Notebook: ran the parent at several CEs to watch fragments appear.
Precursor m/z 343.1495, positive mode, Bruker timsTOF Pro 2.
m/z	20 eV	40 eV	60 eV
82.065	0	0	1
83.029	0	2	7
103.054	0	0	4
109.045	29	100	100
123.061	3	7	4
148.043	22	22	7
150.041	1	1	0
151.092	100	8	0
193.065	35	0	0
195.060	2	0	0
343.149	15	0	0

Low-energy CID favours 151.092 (C10H12F+), whereas high-energy CID favours 109.045 (C7H6F+).
{"adduct": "[M+H]+", "fragments": "151.092 C10H12F+, 148.043 C5H10NO2S+, 109.045 C7H6F+", "formula": "C16H23FN2O3S", "smiles": "CC(C)C(NC(=O)CN1CCS(=O)(=O)CC1)c1ccc(F)cc1"}
